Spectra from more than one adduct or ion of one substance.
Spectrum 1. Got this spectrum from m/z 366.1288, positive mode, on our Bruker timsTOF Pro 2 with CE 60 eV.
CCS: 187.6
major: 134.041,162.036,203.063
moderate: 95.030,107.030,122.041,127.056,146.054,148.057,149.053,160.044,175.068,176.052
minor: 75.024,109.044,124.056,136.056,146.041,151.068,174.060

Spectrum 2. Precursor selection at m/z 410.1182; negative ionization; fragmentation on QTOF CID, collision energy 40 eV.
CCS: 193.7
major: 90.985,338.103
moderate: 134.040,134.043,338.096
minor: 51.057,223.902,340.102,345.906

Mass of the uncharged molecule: 365.1215 from 366.1288 as [M+H]+, 365.1200 from 410.1182 as [M+HCOO]-.
{"formula": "C17H20FN3O3S", "fragments": "from the [M+HCOO]- precursor, 90.985 C2H3O2S-", "smiles": "Cc1nn(-c2cccc(F)c2)cc1C(=O)N1CCS(=O)(=O)CC(C)C1"}
